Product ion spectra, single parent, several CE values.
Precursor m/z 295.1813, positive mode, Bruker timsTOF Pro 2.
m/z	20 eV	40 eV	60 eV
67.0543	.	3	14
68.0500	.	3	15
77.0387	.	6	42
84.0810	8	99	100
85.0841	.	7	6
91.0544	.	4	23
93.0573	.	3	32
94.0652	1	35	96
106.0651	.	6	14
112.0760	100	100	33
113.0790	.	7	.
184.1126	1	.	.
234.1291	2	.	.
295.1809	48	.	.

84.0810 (C5H10N+) becomes the base peak at high energy, while 112.0760 (C6H10NO+) holds that role at low energy.
ADDUCT: [M+H]+
FRAGMENTS: 112.0760 C6H10NO+, 106.0651 C7H8N+, 94.0652 C6H8N+, 93.0573 C6H7N+, 91.0544 C7H7+, 84.0810 C5H10N+, 77.0387 C6H5+, 68.0500 C4H6N+
FORMULA: C19H22N2O
SMILES: O=C(Nc1ccccc1Cc1ccccc1)C1CCNCC1
